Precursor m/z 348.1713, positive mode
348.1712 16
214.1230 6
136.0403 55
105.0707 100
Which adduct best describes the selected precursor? [M+H]+. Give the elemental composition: C21H21N3O2. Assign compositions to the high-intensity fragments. 136.0403 C7H6NO2+, 105.0707 C8H9+. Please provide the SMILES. Cc1ccccc1CNc1ccccc1NC(=O)c1ccc(=O)n(C)c1. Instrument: Bruker timsTOF Pro 2. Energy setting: 20 eV. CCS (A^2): 184.6.
